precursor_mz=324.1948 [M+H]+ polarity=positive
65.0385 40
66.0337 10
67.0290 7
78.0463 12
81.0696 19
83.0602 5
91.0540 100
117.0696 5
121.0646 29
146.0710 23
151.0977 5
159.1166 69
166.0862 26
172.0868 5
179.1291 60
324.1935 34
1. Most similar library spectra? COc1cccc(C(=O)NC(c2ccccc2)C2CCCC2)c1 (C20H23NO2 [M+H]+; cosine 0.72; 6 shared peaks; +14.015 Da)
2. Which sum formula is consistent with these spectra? C21H25NO2
3. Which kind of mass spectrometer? Orbitrap ID-X, MSn scans merged into one pseudo-MS2
4. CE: NCE 20/30/40/45/60 merged
